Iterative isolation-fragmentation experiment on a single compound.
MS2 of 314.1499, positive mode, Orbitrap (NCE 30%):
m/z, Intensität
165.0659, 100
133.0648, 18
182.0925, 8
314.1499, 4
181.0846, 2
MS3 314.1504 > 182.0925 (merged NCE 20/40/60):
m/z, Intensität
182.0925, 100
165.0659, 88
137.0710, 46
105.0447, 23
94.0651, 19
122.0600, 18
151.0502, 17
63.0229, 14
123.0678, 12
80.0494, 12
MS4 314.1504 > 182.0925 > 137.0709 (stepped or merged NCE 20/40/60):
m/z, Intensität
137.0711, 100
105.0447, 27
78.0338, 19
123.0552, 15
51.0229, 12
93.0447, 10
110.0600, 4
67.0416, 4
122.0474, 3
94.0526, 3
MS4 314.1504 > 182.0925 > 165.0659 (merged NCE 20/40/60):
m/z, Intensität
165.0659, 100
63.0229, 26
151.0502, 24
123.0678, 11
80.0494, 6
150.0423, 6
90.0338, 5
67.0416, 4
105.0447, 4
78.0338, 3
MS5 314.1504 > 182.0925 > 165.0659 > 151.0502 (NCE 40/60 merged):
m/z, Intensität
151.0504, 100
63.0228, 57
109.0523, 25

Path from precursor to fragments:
C17H20N3O3+ -(C9H8O)-> C8H12N3O2+ -(CH3NO)-> C7H9N2O+
C17H20N3O3+ -(C9H8O)-> C8H12N3O2+ -(H3N)-> C8H9N2O2+ -(CH2)-> C7H7N2O2+
Which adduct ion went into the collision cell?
[M+H]+
Which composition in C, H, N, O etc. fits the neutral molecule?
C17H19N3O3
Give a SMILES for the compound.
c1c(CNC(=O)NC2c3ccccc3CC2O)ccnc1OC
